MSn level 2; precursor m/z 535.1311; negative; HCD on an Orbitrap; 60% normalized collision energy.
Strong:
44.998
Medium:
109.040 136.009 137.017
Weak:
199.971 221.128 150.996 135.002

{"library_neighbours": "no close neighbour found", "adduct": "[M+HCOO]-", "candidate_formulas": "C30H19FN2O4 (0.0 ppm), C15H27Cl2F2N8O2P (-2.2 ppm), C22H26N4O5S2 (-3.2 ppm), C27H26ClF3OS (-3.3 ppm); 223 CHNOPSFCl formulas within 5 ppm", "formula": "C22H26N4O5S2", "rdbe": "12", "smiles": "Cc1ccc(CNC(=O)C2CCN(S(=O)(=O)c3cc(-c4noc(C5CC5)n4)sc3C)CC2)o1"}
